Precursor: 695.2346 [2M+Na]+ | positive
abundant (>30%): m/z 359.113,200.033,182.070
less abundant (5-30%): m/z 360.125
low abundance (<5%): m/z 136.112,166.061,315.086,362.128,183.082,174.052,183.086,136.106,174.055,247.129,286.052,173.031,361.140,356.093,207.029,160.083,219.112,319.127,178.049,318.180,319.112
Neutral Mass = 336.1222
Formula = C18H16N4O3
Fragments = 200.033 C9H7NNaO3+; 182.070 C9H9N3Na+
Name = 5-acetamido-2-hydroxy-N-(1-phenyl-1H-pyrazol-3-yl)benzamide
Smiles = CC(=O)Nc1ccc(O)c(C(=O)Nc2ccn(-c3ccccc3)n2)c1
Instrument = Bruker timsTOF Pro 2
Collision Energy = 60 eV
Ccs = 249.6
